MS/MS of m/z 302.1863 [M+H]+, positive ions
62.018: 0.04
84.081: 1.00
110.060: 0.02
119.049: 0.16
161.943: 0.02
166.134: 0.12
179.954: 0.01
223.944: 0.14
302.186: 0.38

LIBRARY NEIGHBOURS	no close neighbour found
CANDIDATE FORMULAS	C17H23N3O2 (0.0 ppm), C10H23N9S (-2.3 ppm), C12H26F3N3S (-3.1 ppm); 9 CHNOPSFCl formulas within 5 ppm
FORMULA	C17H23N3O2
SMILES	C1CCCN1CC(=O)N1CCN(C(=O)c2ccc(C)cc2)C1
INSTRUMENT	Orbitrap ID-X
COLLISION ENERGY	NCE 20%
